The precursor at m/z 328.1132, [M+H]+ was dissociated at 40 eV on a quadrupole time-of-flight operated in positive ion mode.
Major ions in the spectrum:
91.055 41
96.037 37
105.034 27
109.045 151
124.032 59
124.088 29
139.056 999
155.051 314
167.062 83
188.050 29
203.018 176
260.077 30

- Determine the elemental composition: C14H18FN3O3S
- Which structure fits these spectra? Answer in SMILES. COc1ccc(S(=O)(=O)N(C)CCn2cccn2)c(C)c1F
